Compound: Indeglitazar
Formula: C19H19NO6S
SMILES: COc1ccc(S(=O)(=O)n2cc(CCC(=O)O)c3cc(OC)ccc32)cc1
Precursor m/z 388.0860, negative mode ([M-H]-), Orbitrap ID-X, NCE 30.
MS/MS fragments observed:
strong (>30%): 171.0116 [C7H7O3S-]
medium (5-30%): 155.9881 [C6H4O3S-] 172.0763 [C11H10NO-] 108.0212
weak (<5%): 157.0527 388.0846 [C19H18NO6S-] 79.9569 [O3S-]
